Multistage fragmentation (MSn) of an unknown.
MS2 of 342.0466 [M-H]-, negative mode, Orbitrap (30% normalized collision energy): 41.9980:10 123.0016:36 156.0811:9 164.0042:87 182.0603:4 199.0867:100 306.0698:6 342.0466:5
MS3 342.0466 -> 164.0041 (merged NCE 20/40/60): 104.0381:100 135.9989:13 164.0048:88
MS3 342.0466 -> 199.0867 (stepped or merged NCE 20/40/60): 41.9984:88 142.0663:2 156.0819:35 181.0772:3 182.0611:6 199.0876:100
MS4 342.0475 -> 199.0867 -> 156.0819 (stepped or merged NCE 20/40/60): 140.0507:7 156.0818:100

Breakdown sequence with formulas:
C17H13ClN3OS- -(C5H2ClNS)-> C12H11N2O- -(CHNO)-> C11H10N-
Chemical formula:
C17H14ClN3OS
Propose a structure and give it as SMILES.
Clc1ccc(C=NNC(=O)CNc2cccc3ccccc23)s1
